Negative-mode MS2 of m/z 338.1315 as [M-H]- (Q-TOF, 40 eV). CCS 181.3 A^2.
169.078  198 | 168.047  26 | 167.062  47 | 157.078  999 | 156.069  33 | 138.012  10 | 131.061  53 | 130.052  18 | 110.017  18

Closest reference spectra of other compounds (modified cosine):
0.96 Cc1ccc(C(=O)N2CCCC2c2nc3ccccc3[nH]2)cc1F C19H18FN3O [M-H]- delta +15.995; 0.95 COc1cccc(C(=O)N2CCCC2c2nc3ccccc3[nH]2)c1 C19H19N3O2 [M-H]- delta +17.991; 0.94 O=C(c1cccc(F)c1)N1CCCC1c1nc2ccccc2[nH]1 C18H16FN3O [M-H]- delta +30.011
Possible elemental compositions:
C11H20ClF2N7O (+0.5 ppm), C19H18FN3O2 (+1.4 ppm), C8H21ClF3N7O2 (-2.8 ppm), C14H27ClNO4P (+6.4 ppm), C14H16F3N7 (-9.3 ppm); 48 CHNOPSFCl formulas within 10 ppm
Best-fit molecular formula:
C19H18FN3O2
Putative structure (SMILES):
c1ccc2nc(C3CCCN3C(=O)c3ccc(OC)c(F)c3)[nH]c2c1
Identified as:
2-[1-(3-fluoro-4-methoxybenzoyl)pyrrolidin-2-yl]-1H-1,3-benzodiazole
